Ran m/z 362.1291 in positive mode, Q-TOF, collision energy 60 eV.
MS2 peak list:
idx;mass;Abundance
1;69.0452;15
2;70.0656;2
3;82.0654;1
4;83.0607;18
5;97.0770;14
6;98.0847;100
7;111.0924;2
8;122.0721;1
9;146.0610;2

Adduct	[M+H]+
Formula	C16H19N5O3S
Fragments	98.0847 C5H10N2+; 97.0770 C5H9N2+; 83.0607 C4H7N2+; 69.0452 C3H5N2+
Groups	tertiary amine; sulfonamide; benzene ring; piperazine; imidazole
Name	3-({[3-(1H-imidazol-2-yl)-4-methylpiperazin-1-yl]sulfonyl}methyl)-1,2-benzoxazole
Smiles	CN1CCN(S(=O)(=O)Cc2noc3ccccc23)CC1c1ncc[nH]1
